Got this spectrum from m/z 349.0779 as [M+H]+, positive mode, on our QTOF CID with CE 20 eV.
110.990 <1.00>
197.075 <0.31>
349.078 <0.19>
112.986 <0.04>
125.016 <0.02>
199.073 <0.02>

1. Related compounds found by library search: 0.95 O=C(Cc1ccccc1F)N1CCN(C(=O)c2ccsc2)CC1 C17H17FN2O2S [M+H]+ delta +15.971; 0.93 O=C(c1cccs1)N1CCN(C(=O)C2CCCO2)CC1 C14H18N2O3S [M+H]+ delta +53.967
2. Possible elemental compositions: C17H17ClN2O2S (+2.0 ppm), C13H15F3N4S2 (+4.6 ppm), C11H22ClO8P (-9.9 ppm); 116 CHNOPSFCl formulas within 10 ppm
3. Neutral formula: C17H17ClN2O2S
4. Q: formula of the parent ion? C17H18ClN2O2S+
5. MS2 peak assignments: 197.075 C9H13N2OS+; 110.990 C5H3OS+
6. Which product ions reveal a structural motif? 125.016 = chlorobenzyl
7. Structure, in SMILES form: O=C(Cc1ccc(Cl)cc1)N1CCN(C(=O)c2ccsc2)CC1
8. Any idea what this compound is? 2-(4-chlorophenyl)-1-[4-(thiophene-3-carbonyl)piperazin-1-yl]ethan-1-one
